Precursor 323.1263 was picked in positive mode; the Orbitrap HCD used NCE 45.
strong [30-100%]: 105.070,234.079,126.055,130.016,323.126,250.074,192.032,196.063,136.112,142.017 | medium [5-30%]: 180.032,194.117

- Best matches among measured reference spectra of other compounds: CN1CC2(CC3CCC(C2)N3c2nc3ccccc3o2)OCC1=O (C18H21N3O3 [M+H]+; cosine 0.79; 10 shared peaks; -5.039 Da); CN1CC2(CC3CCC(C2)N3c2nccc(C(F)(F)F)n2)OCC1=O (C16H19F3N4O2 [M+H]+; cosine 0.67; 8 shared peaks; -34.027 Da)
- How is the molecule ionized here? [M+H]+
- Which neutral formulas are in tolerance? C14H27O2PS2 (0.0 ppm), C15H27ClOS2 (-0.5 ppm), C15H19ClN4O2 (-2.0 ppm); 32 CHNOPSFCl formulas within 5 ppm
- Formula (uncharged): C15H19ClN4O2
- Molecular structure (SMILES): CN1CC2(CC3CCC(C2)N3c2ncc(Cl)cn2)OCC1=O
